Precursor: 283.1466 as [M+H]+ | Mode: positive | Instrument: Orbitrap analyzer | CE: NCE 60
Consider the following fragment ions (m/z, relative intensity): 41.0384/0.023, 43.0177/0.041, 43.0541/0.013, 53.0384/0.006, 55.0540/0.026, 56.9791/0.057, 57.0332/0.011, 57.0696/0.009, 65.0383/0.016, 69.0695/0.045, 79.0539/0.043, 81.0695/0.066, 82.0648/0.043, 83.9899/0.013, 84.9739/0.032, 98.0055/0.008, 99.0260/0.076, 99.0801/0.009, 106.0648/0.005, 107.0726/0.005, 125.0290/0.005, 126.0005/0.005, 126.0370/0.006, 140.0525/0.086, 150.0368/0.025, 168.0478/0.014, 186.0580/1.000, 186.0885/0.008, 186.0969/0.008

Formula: C14H22N2O2S
Smiles: CC(C)Cc1nc(C(=O)NC2(C)CCOCC2)cs1
